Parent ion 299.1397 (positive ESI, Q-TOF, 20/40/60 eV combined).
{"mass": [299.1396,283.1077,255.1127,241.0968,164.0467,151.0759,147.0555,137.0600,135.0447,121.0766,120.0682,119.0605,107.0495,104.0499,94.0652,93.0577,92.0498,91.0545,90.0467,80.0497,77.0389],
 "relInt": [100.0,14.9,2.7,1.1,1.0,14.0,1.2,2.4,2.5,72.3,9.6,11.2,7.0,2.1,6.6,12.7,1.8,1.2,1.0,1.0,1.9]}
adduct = [M+H]+
formula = C17H18N2O3
smiles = COc1ccc(CC(=O)N2CCc3ccncc32)cc1OC
